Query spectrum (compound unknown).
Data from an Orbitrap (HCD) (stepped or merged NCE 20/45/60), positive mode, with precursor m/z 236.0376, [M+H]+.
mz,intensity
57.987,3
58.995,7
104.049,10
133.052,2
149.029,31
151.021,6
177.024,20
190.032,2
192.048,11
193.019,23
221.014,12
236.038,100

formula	C11H9NO3S
groups	carboxylic acid, methoxy, benzene ring, thiazole
smiles	COc1ccc(-c2ncc(C(=O)O)s2)cc1
